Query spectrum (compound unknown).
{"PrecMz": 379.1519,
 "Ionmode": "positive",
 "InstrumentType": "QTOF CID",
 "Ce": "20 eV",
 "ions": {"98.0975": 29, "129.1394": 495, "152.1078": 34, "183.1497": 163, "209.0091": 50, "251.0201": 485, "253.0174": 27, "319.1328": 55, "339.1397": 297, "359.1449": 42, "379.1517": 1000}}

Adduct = [M+H]+
Fragments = 339.1397 C16H21ClFN4O+; 319.1328 C16H20ClN4O+; 251.0201 C9H7ClF3N2O+; 183.1497 C10H19N2O+; 129.1394 C7H17N2+
Formula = C16H22ClF3N4O
Rdbe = 6
Smiles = CNCC1CCCN(C(=O)CCNc2ncc(C(F)(F)F)cc2Cl)C1
